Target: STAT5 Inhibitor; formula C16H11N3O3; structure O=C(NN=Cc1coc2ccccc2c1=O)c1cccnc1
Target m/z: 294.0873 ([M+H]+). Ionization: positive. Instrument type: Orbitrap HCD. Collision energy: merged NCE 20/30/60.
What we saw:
Major [above 30% of base peak]: 106.0286 [C6H4NO+]	78.0337 [C5H4N+]. Moderate [5-30%]: 96.0442. Minor [below 5%]: 294.0884 [C16H12N3O3+]	79.0415 [C5H5N+]	51.0229.
